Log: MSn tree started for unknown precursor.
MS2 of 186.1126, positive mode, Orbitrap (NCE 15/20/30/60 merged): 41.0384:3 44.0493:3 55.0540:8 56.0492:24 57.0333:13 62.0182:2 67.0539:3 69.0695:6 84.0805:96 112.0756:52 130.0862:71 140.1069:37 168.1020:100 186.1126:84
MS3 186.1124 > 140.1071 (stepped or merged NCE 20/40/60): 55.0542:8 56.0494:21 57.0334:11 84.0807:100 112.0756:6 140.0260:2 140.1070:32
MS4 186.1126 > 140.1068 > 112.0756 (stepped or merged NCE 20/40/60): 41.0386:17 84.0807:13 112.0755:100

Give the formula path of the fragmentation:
C9H16NO3+ -(CH2O2)-> C8H14NO+ -(C2H4)-> C6H10NO+
ADDUCT	[M+H]+
FORMULA	C9H15NO3
SMILES	CCC(=O)N1CCCC(C(=O)O)C1
